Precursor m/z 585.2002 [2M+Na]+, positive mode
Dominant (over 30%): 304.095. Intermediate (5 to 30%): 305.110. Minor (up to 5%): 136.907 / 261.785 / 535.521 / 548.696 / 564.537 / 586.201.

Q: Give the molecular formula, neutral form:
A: C17H15NO3
Q: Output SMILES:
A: c1cccc(C(=O)N(Cc2ccco2)Cc2ccco2)c1
Q: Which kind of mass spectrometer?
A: Bruker timsTOF Pro 2
Q: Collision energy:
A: 60 eV
Q: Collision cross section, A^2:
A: 292.2
